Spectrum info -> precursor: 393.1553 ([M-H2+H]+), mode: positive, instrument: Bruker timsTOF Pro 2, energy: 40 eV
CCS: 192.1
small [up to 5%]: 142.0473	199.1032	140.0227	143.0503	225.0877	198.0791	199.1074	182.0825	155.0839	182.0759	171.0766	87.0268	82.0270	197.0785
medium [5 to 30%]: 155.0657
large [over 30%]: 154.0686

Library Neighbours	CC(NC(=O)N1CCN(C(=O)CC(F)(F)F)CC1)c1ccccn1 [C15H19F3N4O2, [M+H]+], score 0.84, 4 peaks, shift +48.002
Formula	C19H24F2N4OS
Smiles	Cc1nc(C(C)(C)NC(=O)NC2CCN(c3c(F)cccc3F)C2)sc1C
